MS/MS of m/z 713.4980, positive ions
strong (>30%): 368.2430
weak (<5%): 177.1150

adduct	[2M+Na]+
formula	C19H31N5O
precursor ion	C38H62N10NaO2+
rdbe	7
groups	amide; tertiary amine
name	1-[4-(cyclohexylmethyl)-1,4-diazepan-1-yl]-2-(4-cyclopropyl-1H-1,2,3-triazol-1-yl)ethan-1-one
smiles	O=C(Cn1cc(C2CC2)nn1)N1CCCN(CC2CCCCC2)CC1
instrument	Bruker timsTOF Pro 2
collision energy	20/40/60 eV combined
ccs	273.4
